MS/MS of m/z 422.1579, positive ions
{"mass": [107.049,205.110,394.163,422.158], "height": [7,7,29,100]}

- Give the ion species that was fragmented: [M+Na]+
- Mass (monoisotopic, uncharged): 399.1682
- Which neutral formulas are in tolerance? C13H27FN5O6P (+1.0 ppm), C22H25NO6 (+1.2 ppm), C23H26FNO2S (+4.6 ppm); 46 CHNOPSFCl formulas within 5 ppm
- Based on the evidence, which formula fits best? C22H25NO6
- What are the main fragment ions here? 394.163 C21H25NNaO5+; 205.110 C12H15NO2+; 107.049 C7H7O+
- Any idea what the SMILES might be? COc1cc2c(c(OC)c1OC)-c1ccc(OC)c(=O)cc1C(NC(C)=O)CC2
- Compound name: colchicine
- Which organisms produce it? Colchicum autumnale, Colchicum speciosum, Colchicum ritchii, Colchicum bulbocodium and others
- Which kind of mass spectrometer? Orbitrap ID-X, MSn scans merged into one pseudo-MS2
- CE: stepped or merged NCE 20/30/40/60
